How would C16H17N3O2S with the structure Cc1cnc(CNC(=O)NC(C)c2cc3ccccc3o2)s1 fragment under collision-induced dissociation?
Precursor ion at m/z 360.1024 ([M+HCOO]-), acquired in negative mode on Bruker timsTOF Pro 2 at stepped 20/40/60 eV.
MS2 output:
strong (>30%): 160.0771 [C10H10NO-] 314.0958 [C16H16N3O2S-]
medium (5-30%): 119.0502 [C8H7O-] 208.0552 271.0882
weak (<5%): 107.0517 117.0345 [C8H5O-] 143.0513 [C10H7O-] 153.0126 [C6H5N2OS-]
CCS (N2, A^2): 191.6
